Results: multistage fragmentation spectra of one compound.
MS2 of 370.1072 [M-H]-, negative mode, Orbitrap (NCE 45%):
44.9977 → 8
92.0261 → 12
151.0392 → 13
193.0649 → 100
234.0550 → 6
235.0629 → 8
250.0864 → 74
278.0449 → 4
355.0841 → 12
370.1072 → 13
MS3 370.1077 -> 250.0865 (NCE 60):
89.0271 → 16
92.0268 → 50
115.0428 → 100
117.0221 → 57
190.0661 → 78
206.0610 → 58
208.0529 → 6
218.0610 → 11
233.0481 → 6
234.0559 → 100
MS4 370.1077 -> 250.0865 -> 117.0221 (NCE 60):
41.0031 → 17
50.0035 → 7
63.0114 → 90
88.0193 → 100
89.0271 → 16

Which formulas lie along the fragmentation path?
C23H16NO4- -(C7H4O2)-> C16H12NO2- -(C9H9O)-> C7H3NO-
{"formula": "C23H17NO4", "class": "Isoflavonoids", "smiles": "c12ccccc1oc(NC(=O)c1cccc(OC)c1)c(-c1ccccc1)c2=O"}
